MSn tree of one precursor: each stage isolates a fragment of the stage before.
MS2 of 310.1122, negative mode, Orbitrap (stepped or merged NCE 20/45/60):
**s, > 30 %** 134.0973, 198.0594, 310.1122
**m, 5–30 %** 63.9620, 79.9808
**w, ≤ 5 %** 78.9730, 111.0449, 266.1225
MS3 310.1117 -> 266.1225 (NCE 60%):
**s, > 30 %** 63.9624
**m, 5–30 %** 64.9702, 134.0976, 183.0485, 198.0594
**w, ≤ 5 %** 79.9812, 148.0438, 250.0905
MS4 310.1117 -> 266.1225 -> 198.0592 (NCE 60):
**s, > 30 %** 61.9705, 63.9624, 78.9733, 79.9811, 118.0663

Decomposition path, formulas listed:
C15H20NO4S- -(CO2)-> C14H20NO2S- -(C5H8)-> C9H12NO2S-
In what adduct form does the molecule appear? [M-H]-
Which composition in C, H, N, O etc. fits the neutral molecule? C15H21NO4S
Identify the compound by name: rac-(1R,3S)-3-[4-(propan-2-yl)benzenesulfonamido]cyclopentane-1-carboxylic acid
Report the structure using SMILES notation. CC(C)c1ccc(S(=O)(=O)NC2CCC(C(=O)O)C2)cc1
